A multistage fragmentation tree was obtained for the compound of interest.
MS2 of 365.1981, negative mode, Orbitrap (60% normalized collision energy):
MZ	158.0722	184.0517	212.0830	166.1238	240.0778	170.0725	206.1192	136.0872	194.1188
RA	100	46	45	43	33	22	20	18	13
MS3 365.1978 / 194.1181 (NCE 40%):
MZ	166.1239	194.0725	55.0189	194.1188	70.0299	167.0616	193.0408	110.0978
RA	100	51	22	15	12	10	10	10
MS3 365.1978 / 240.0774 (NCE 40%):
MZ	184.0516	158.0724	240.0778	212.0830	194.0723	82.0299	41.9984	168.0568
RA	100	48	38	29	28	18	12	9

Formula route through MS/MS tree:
C21H25N4O2-, minus C10H9N3 gives C11H16NO2-
C21H25N4O2-, minus C8H15N gives C13H10N3O2-
ADDUCT: [M-H]-
FORMULA: C21H26N4O2
SMILES: CC1CCC(N2CC(C(=O)Nc3cn[nH]c3-c3ccccc3)CC2=O)CC1
